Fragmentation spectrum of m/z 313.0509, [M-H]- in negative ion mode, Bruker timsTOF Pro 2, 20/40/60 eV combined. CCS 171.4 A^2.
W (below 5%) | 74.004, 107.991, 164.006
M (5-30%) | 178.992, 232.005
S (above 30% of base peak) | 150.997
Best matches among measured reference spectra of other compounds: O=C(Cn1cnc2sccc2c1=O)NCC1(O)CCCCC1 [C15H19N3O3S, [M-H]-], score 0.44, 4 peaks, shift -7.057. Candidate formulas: C13H10N6O2S (-1.3 ppm), C8H11ClN10S (+1.4 ppm), C9H16Cl2F4N2O (+1.9 ppm), C7H13Cl2FN8O (+2.7 ppm), C11H19ClO6S (-2.9 ppm); 81 CHNOPSFCl formulas within 10 ppm. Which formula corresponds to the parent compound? C13H10N6O2S. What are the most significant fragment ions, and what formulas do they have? 232.005 C9H4N4O2S-; 150.997 C6H3N2OS-. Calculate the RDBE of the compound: 12. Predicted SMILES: O=c1c2ccsc2ncn1Cc1nc(Cn2cccn2)no1.
